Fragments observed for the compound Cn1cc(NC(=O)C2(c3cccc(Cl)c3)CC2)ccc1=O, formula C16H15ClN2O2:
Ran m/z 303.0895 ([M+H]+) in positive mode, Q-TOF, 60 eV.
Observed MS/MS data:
strong (>30%): 97.0530 110.0484 [C5H6N2O+] 115.0550 [C9H7+] 116.0628 [C9H8+] 125.0718 [C6H9N2O+]
medium (5-30%): 80.0498 [C5H6N+] 82.0528 [C4H6N2+] 96.0453 [C5H6NO+] 105.0454 [C6H5N2+] 107.0614 108.0327 [C5H4N2O+] 124.0638 [C6H8N2O+] 133.0405 [C7H5N2O+] 136.0271 [C6H4N2O2+] 149.0159 [C9H6Cl+] 151.0509 [C7H7N2O2+]
Collision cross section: 176.4
